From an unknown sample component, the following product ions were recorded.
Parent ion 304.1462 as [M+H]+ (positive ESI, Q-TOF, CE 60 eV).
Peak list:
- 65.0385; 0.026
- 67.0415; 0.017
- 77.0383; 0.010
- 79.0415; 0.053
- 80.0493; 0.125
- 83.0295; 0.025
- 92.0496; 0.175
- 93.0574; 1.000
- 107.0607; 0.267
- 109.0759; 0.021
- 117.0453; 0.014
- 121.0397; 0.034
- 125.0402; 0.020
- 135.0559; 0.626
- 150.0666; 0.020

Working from [M+H]+: M = 304.1462 - 1.0073 = 303.1389 Da.
Considering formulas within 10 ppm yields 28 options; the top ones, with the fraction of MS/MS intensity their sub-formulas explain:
C9H18FN9S -0.2 ppm, 100%
C13H19F2N3O3 -1.7 ppm, 100%
C16H18FN3O2 +2.0 ppm, 100%
C9H15F2N9O +7.1 ppm, 100%
Equally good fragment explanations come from C16H18FN3O2 and C9H18FN9S. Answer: C16H18FN3O2, with +2.0 ppm error and RDBE 9.
Going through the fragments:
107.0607 C6H7N2+, loss of C10H12FNO2
93.0574 C6H7N+, loss of C10H12FN2O2
92.0496 C6H6N+, loss of C10H13FN2O2
80.0493 C5H6N+, loss of C11H13FN2O2
79.0415 C5H5N+, loss of C11H14FN2O2
Spectrum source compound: c1ccncc1CNC(=O)NC(C)COc1ccccc1F, C16H18FN3O2.
